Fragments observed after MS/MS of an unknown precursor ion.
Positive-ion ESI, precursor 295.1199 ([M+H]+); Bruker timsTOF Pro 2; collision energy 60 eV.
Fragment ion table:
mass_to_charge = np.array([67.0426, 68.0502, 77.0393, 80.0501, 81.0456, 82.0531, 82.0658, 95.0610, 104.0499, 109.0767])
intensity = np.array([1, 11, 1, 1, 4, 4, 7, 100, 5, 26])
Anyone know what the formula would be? C16H14N4O2. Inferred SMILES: Cn1cc(CCc2nc(-c3cc4ccccc4o3)no2)cn1.
